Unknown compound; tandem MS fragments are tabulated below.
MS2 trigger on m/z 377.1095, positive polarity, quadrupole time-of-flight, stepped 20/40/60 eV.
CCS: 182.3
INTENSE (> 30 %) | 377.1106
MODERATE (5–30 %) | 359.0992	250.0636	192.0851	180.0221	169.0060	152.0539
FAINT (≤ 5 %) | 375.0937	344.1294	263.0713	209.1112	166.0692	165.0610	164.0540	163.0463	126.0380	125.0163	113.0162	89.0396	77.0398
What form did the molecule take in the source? [M+H]+. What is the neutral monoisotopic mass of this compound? 376.1012. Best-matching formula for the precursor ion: C19H22ClN2O2S+. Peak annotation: 359.0992 C19H20ClN2OS+, 250.0636 C13H13ClNO2+, 192.0851 C11H14NS+, 180.0221 C9H7ClNO+, 152.0539 C8H10NS+. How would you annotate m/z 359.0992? C19H20ClN2OS+. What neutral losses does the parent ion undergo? H2O (water) to 359.0992. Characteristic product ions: 77.0398 = phenyl. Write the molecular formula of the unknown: C19H21ClN2O2S. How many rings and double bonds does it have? 10. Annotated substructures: carboxylic acid, tertiary amine, benzene ring, piperidine, thiazole, aryl chloride. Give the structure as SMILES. c1ccc(Cl)c(CN2CCC(c3nc4c(s3)CCC4)CC2)c1C(=O)O.
